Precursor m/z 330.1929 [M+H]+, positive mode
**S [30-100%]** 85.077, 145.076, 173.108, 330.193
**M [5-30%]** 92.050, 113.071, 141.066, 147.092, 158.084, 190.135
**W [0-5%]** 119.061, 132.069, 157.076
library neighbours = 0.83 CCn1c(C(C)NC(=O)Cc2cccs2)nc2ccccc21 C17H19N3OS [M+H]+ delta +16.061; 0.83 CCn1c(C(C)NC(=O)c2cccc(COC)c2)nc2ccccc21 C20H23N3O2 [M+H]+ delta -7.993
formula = C17H23N5O2
fragments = 173.108 C11H13N2+, 145.076 C9H9N2+, 85.077 C4H9N2+
smiles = CCn1c(C(C)NC(=O)CN2CCNCC2=O)nc2ccccc21
instrument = Bruker timsTOF Pro 2
collision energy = 20/40/60 eV combined
ccs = 175.8
